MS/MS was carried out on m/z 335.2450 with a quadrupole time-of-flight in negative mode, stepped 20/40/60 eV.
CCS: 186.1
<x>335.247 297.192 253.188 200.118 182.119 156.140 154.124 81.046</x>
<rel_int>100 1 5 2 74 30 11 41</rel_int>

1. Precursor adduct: [M-H]-
2. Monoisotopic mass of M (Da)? 336.2525
3. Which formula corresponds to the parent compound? C18H32N4O2
4. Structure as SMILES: Cc1nccn1CC(C)CNC(=O)NC(C)(CO)C1CCCCC1
